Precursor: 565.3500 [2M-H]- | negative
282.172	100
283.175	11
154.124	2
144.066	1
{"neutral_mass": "283.1784", "formula": "C15H25NO4", "fragments": "282.172 C15H24NO4-", "smiles": "O=C(CC1CCCCCC1)N1CCC(O)(C(=O)O)CC1", "instrument": "Bruker timsTOF Pro 2", "collision_energy": "40 eV", "ccs": "248.6"}
